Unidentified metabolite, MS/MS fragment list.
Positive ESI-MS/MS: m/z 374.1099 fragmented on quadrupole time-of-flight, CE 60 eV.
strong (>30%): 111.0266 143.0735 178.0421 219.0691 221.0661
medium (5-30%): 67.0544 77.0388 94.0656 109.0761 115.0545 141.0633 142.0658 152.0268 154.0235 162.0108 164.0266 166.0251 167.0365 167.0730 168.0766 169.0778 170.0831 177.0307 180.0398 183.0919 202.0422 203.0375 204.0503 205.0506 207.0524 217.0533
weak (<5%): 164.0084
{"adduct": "[M+H]+", "formula": "C19H20ClN3OS", "smiles": "Cc1nn(-c2ccc(Cl)cc2)c(C)c1CC(=O)NCCc1cccs1"}
